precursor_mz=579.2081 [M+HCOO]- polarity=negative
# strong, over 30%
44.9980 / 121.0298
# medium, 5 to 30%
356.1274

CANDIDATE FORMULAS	C19H29F3N10O3S (+0.4 ppm), C27H34O11 (-0.4 ppm), C23H42Cl2FO6P (+3.5 ppm); 221 CHNOPSFCl formulas within 5 ppm
FORMULA	C27H34O11
RDBE	11
SMILES	COc1ccc(C2OCC3C(c4ccc(OC5OC(CO)C(O)C(O)C5O)c(OC)c4)OCC23)cc1OC
NAME	Phillyrin
MAIN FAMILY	Oleaceae
INSTRUMENT	Orbitrap ID-X
COLLISION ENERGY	NCE 60%
